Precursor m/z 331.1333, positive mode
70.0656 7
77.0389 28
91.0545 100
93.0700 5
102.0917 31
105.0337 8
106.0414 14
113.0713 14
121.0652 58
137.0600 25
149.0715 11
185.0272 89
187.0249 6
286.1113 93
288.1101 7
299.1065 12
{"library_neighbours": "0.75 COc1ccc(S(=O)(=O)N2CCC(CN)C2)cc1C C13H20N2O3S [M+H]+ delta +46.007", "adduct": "[M+H]+", "formula": "C14H22N2O5S", "fragments": "286.1113 C13H20NO4S+, 185.0272 C8H9O3S+, 91.0545 C7H7+", "groups": "amide; methoxy; sulfonamide; benzene ring", "smiles": "COCCN(C(C)C(N)=O)S(=O)(=O)c1ccc(OC)c(C)c1", "instrument": "Bruker timsTOF Pro 2", "collision_energy": "stepped 20/40/60 eV", "ccs": "174.6"}
